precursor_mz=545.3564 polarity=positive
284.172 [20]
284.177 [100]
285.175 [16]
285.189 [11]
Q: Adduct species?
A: [2M+Na]+
Q: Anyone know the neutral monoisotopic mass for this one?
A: 261.1841
Q: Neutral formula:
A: C15H23N3O
Q: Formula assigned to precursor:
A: C30H46N6NaO2+
Q: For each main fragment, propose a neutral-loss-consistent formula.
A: 284.172 C15H23N3NaO+
Q: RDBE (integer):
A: 6
Q: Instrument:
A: Bruker timsTOF Pro 2
Q: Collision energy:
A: 40 eV
Q: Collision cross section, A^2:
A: 231.7
